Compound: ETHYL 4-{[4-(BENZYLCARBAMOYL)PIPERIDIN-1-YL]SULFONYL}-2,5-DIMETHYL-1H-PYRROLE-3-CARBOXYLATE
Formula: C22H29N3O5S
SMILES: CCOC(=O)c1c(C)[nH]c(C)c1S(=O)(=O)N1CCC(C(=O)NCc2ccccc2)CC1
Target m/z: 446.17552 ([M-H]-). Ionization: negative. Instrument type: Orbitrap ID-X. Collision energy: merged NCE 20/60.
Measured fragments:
      M/Z       int       Ion
 63.96189         4      O2S-
 94.06564         5    C6H8N-
108.04492         3   C6H6NO-
121.05272         6   C7H7NO-
136.03979         4  C7H6NO2-
137.04756        12  C7H7NO2-
157.01961         5 C6H7NO2S-
166.08662         4 C9H12NO2-
181.07364       100
217.13382        12 C13H17N2O-
267.08001         6 C12H15N2O3S-
446.17566        86 C22H28N3O5S-
